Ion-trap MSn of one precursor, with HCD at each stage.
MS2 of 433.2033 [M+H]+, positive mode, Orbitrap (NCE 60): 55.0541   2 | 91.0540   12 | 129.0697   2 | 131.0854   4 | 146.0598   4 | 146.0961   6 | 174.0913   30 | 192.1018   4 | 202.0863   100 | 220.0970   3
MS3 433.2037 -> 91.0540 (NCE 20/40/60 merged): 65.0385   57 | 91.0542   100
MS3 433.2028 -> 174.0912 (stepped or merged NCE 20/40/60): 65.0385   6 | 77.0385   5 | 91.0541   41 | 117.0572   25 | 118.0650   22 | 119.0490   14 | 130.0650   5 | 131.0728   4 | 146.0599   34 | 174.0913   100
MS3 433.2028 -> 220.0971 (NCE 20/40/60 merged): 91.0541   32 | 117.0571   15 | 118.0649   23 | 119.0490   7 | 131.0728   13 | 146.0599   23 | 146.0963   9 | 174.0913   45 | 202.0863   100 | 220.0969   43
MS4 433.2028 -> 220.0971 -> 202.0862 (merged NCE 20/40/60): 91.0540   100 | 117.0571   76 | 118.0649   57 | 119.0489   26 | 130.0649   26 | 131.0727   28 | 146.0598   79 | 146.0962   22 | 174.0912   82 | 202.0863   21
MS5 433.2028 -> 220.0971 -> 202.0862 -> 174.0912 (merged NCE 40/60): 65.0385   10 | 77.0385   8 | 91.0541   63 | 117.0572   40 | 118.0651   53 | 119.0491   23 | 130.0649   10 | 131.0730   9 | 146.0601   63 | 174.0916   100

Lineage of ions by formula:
C25H26FN4O2+ -(C18H19FN4O2)-> C7H7+
C25H26FN4O2+ -(C14H14FN3O)-> C11H12NO+
Formula	C25H25FN4O2
Smiles	C(=O)(c1ccc(C)c(N2CCCC2=O)c1)N1CCCn2nc(-c3ccc(F)cc3)cc2C1
